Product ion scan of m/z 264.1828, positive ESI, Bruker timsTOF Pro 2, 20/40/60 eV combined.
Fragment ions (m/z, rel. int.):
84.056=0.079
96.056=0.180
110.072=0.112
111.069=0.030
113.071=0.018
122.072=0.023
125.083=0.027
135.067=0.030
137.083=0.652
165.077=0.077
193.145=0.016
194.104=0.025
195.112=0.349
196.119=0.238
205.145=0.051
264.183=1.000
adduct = [M+H]+
formula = C13H21N5O
fragments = 196.119 C8H14N5O+; 195.112 C8H13N5O+; 137.083 C6H9N4+
smiles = CNC(=O)C1Cn2c(C)nnc2CN1CC=C(C)C
